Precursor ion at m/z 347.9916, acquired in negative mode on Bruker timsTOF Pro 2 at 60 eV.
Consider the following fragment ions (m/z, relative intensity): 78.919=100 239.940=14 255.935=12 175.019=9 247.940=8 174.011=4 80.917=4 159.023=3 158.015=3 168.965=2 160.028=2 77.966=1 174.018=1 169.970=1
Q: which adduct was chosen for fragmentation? [M-H]-
Neutral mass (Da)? 348.9983
What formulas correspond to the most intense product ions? 78.919 Br-
Structurally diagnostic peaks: 78.919 = bromide
What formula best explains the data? C12H16BrNO4S
Structural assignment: Cc1cc(Br)ccc1S(=O)(=O)NC(C(=O)O)C(C)C
